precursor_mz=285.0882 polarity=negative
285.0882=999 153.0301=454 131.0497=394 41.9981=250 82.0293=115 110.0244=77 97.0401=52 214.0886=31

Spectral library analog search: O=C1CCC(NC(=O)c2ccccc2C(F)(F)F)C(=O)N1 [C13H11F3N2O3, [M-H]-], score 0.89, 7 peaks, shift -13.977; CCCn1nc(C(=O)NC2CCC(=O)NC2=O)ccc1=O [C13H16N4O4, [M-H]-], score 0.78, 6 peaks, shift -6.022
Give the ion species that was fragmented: [M-H]-
What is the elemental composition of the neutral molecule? C15H14N2O4
Interpret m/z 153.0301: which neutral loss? C9H8O
Write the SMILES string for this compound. Cc1ccc2oc(C(=O)NC3CCC(=O)NC3=O)cc2c1
Instrument: Orbitrap ID-X
Collision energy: NCE 20/30/60 merged
